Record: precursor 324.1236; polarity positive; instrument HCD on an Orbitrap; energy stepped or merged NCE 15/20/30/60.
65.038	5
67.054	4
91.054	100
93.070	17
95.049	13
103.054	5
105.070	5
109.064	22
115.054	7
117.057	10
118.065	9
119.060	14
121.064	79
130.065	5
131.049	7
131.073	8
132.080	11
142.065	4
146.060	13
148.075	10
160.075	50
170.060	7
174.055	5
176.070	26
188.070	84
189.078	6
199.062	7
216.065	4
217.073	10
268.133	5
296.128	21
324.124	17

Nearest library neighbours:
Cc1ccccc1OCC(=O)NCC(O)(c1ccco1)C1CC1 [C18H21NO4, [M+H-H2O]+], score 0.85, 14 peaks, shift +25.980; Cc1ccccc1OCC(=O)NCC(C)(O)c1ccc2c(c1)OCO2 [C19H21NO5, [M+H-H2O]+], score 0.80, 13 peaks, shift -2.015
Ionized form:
[M+H-H2O]+
Candidate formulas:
C12H25ClN3O4P (-0.7 ppm), C19H19NO5 (+1.7 ppm), C13H20N5O4P (+4.7 ppm); 25 CHNOPSFCl formulas within 5 ppm
Suggest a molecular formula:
C19H19NO5
Major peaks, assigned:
296.128 C18H18NO3+; 188.070 C11H10NO2+; 176.070 C10H10NO2+; 160.075 C10H10NO+; 121.064 C8H9O+; 109.064 C7H9O+; 93.070 C7H9+; 91.054 C7H7+
Neutral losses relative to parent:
CO (carbon monoxide) to 296.128
Structure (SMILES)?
Cc1ccccc1OCC(=O)NCC(O)(c1ccoc1)c1ccco1
